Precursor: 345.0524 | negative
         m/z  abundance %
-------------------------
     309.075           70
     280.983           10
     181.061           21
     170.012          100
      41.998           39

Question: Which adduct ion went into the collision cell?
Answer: [M+Cl]-
Question: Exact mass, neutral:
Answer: 310.0833
Question: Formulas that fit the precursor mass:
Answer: C13H15ClN4O3 (-0.9 ppm), C8H16Cl2N8O (+1.9 ppm), C8H12F2N6O5 (-2.3 ppm), C8H15ClF4N4O2 (+3.3 ppm), C12H19ClO7 (+3.4 ppm); 34 CHNOPSFCl formulas within 5 ppm
Question: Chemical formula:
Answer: C13H15ClN4O3
Question: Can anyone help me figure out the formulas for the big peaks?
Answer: 309.075 C13H14ClN4O3-, 170.012 C6H5ClN3O-, 41.998 CNO-
Question: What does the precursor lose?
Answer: ClH (hydrogen chloride) to 309.075
Question: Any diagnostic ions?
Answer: 41.998 = cyanate
Question: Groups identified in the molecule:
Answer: imide, urea, pyridine, aryl chloride
Question: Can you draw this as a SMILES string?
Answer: CC(C)N1C(=O)CC(NC(=O)Nc2cncc(Cl)c2)C1=O
Question: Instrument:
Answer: Orbitrap ID-X
Question: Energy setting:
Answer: NCE 20
